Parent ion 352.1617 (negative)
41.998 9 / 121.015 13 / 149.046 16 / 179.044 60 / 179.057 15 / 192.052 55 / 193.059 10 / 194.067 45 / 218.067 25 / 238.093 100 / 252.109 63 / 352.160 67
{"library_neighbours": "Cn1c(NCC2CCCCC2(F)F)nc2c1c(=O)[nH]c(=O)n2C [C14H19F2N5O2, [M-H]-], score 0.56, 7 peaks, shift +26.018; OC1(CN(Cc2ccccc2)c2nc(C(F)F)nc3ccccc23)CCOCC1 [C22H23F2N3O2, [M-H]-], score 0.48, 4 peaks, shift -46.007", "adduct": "[M-H]-", "candidate_formulas": "C14H27NO9 (+1.1 ppm), C15H23N5O5 (-2.7 ppm), C20H29Cl2N (+3.6 ppm), C15H29ClFN3OS (-4.0 ppm); 21 CHNOPSFCl formulas within 5 ppm", "formula": "C15H23N5O5", "fragments": "252.109 C10H14N5O3-; 238.093 C9H12N5O3-; 218.067 C9H8N5O2-; 194.067 C7H8N5O2-; 192.052 C7H6N5O2-; 179.057 C7H7N4O2-; 179.044 C6H5N5O2-; 149.046 C6H5N4O-", "smiles": "C=CCOCC(O)Cn1c(NCC(C)O)nc2c1c(=O)[nH]c(=O)n2C", "instrument": "Orbitrap ID-X, MSn scans merged into one pseudo-MS2", "collision_energy": "stepped or merged NCE 20/30/40/60"}
